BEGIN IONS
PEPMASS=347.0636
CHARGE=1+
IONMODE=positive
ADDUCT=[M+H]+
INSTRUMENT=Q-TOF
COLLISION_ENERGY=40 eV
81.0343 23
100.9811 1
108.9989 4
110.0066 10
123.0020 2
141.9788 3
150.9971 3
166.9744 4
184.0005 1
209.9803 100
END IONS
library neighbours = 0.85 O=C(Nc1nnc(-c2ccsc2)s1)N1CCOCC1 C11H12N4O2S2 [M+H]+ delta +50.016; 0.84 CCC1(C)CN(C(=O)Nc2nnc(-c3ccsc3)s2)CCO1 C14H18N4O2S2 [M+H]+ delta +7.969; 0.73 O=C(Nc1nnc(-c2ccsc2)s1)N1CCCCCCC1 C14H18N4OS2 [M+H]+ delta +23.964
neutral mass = 346.0558
candidate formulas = C15H14N4O2S2 (+1.5 ppm), C14H10F4N2O4 (-3.9 ppm), C10H12FN6O5P (-8.0 ppm); 125 CHNOPSFCl formulas within 10 ppm
formula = C15H14N4O2S2
fragments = 209.9803 C7H4N3OS2+; 166.9744 C6H3N2S2+; 81.0343 C5H5O+
groups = urea, furan, thiophene
name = 1-cyclopropyl-1-[(furan-3-yl)methyl]-3-[5-(thiophen-3-yl)-1,3,4-thiadiazol-2-yl]urea
smiles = O=C(Nc1nnc(-c2ccsc2)s1)N(Cc1ccoc1)C1CC1
